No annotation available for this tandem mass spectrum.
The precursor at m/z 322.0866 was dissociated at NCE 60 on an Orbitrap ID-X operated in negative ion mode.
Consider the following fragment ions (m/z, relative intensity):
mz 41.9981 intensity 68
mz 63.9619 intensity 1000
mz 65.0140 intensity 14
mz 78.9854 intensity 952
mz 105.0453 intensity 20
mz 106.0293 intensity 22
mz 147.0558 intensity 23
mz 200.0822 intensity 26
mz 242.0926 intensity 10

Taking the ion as [M-H]-, the neutral mass is 322.0866 + 1.0073 = 323.0939 Da.
Note: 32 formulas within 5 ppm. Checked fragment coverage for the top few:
C14H17N3O4S -0.3 ppm, 100%
C10H21F3NO3PS +2.1 ppm, 97%
C9H18ClN7O2S +2.3 ppm, 99%
C9H20F3N3O2S2 -3.2 ppm, 96%
C11H18FN3O5S -3.8 ppm, 98%
Scoring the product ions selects C14H17N3O4S (mass error -0.3 ppm, RDBE 8).
Identify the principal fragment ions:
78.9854 CH3O2S-, loss of C13H13N3O2
63.9619 O2S-, loss of C14H16N3O2
41.9981 CNO-, loss of C13H16N2O3S; cyanate
Pieces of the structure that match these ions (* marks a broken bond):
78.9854 *S(C)(=O)=O
The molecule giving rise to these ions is c1cc(C)oc1-c1cc(C(=O)N2CCC(S(C)(=O)=O)C2)n[nH]1 (C14H17N3O4S).
